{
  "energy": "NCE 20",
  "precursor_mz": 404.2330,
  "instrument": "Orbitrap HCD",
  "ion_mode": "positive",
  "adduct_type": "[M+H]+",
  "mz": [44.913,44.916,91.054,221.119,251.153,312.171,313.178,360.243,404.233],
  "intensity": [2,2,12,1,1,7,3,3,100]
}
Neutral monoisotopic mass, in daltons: 403.2260. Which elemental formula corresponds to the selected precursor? C25H30N3O2+. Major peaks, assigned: 313.178 C18H23N3O2+; 312.171 C18H22N3O2+; 91.054 C7H7+. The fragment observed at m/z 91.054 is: C7H7+. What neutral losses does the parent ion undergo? C7H8 (toluene) to 312.171. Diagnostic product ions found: 91.054 = benzyl/tropylium. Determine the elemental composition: C25H29N3O2. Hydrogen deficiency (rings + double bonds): 13. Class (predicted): Organoheterocyclic compounds > Quinolines and derivatives > Indoloquinolines. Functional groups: tertiary amine; carbamate; benzene ring; indole; piperidine. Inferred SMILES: CN1CC(CNC(=O)OCc2ccccc2)CC2c3cccc4c3c(cn4C)CC21. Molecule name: metergoline.
